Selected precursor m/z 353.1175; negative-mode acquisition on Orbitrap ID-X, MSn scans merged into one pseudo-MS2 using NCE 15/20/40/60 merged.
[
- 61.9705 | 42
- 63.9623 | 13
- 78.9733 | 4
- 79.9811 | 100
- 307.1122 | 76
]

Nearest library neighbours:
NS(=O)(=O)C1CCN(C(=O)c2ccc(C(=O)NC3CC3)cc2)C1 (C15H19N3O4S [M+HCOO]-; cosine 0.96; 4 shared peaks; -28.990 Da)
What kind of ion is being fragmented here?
[M+HCOO]-
Formula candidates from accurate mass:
C15H20N2O3S (-0.5 ppm), C10H20F4N2O2S (+3.7 ppm), C12H21FN2O4S (-4.2 ppm); 19 CHNOPSFCl formulas within 5 ppm
Formula:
C15H20N2O3S
What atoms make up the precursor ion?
C16H21N2O5S-
Structure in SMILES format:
C1(C(=O)N2CCC(S(N)(=O)=O)C2)(c2cccc(C)c2)CC1
